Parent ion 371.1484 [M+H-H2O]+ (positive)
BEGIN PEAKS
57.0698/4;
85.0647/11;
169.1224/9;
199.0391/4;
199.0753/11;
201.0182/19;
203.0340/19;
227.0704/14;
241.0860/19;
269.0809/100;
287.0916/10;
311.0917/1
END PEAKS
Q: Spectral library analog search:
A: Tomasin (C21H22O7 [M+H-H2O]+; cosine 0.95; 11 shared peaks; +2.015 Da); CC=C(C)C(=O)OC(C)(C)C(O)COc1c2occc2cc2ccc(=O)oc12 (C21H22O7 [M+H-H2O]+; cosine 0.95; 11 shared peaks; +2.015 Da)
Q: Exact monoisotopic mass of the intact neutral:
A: 388.1522
Q: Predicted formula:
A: C21H24O7
Q: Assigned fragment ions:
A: 269.0809 C16H13O4+, 241.0860 C15H13O3+, 227.0704 C14H11O3+, 203.0340 C11H7O4+, 201.0182 C11H5O4+
Q: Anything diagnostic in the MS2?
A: 57.0698 = butyl cation
Q: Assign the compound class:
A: Furanocoumarins
Q: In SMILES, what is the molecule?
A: CC(C)CC(=O)OC(COc1c2occc2cc2ccc(=O)oc12)C(C)(C)O
Q: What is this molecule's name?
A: Heraclenol 2'-O-isovalerate
Q: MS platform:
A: Orbitrap ID-X
Q: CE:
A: NCE 20
